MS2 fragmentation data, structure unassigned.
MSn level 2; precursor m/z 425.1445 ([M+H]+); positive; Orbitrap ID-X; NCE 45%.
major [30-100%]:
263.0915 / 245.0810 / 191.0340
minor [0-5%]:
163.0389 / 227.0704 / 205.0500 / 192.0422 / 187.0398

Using [M+H]+, the arithmetic 425.1445 - 1.0073 gives 424.1372 Da for M.
Candidate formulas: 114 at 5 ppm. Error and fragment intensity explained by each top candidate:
C15H21N8O5P -0.1 ppm, 100%
C16H21ClN8O4 -0.5 ppm, 100%
C20H24O10 +0.7 ppm, 100%
C21H28O5S2 -1.4 ppm, 100%
Equal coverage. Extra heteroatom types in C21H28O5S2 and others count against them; C20H24O10 stands (+0.7 ppm, RDBE 9).
Key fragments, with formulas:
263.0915 C14H15O5+, loss of an anhydrohexose (C6H10O5)
245.0810 C14H13O4+, loss of a hexose (C6H12O6)
227.0704 C14H11O3+, loss of C6H14O7
191.0340 C10H7O4+, loss of C10H18O6
163.0389 C9H7O3+, loss of C11H18O7
Q: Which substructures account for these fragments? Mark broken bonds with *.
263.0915 *Oc1c2c(cc3ccc(=O)oc13)CC(C(C)(C)O)O2
245.0810 *c1c2c(cc3ccc(=O)oc13)CC(C(C)(C)O)O2
227.0704 *c1c2c(cc3ccc(=O)oc13)CC(C(*)(C)C)O2
Origin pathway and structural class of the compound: Shikimates and Phenylpropanoids; Coumarins
Where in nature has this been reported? Atalantia racemosa
Taken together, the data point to Rutarin (C20H24O10; CC(C)(O)C1Cc2cc3ccc(=O)oc3c(OC3OC(CO)C(O)C(O)C3O)c2O1).
